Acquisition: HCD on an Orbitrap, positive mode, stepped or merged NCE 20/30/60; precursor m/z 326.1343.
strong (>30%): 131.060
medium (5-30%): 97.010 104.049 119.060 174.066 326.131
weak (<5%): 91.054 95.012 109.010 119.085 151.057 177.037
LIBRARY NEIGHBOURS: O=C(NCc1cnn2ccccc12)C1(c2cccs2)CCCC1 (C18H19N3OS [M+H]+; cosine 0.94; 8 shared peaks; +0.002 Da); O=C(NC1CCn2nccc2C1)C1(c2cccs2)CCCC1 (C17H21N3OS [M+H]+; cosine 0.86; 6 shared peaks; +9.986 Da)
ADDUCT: [M+H]+
NEUTRAL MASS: 325.1283
FORMULA: C15H23N3OS2
SMILES: C1CCCC(NC(=S)NNC(=O)c2csc(C)c2CC)C1
